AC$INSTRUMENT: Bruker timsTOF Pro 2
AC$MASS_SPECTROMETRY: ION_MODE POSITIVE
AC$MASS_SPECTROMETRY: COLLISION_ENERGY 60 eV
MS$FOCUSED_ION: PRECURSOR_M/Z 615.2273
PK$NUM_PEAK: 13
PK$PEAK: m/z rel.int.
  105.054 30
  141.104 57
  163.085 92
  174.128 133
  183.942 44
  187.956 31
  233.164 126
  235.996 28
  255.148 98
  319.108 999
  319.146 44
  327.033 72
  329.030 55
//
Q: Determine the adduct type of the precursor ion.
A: [2M+Na]+
Q: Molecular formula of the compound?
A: C14H20N2O3S
Q: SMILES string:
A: CC(=O)NC1CCCN(S(=O)(=O)Cc2ccccc2)C1
Q: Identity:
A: N-(1-phenylmethanesulfonylpiperidin-3-yl)acetamide
